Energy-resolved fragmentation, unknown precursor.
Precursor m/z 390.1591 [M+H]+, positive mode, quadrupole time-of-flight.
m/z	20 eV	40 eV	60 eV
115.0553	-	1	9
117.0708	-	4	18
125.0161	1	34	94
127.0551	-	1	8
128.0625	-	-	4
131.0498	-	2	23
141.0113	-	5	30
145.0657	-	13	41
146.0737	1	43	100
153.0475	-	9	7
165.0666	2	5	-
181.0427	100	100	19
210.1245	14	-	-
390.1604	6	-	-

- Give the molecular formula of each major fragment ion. 210.1245 C10H16N3O2+; 181.0427 C10H10ClO+; 145.0657 C10H9O+; 141.0113 C7H6ClO+; 131.0498 C9H7O+; 125.0161 C7H6Cl+; 117.0708 C9H9+
- Assigned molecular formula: C20H24ClN3O3
- 2D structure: O=C(CCc1nc(C2CCCC2)no1)NC1CCCOc2cc(Cl)ccc21
